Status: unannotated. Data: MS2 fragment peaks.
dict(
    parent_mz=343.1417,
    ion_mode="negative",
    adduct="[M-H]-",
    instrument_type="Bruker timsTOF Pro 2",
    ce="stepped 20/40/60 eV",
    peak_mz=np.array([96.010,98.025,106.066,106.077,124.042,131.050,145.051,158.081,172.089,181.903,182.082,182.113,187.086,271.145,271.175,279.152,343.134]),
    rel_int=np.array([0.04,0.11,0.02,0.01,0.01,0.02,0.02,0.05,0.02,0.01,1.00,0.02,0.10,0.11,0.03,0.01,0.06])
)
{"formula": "C17H20N4O4", "rdbe": "10", "smiles": "Cc1cccc(-n2cc(C(=O)N(CC(=O)O)C3CCOCC3)nn2)c1"}
